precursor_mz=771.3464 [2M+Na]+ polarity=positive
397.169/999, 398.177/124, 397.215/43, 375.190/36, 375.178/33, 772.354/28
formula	C19H26N4O2S
instrument	Bruker timsTOF Pro 2
collision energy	20 eV
ccs	275.4
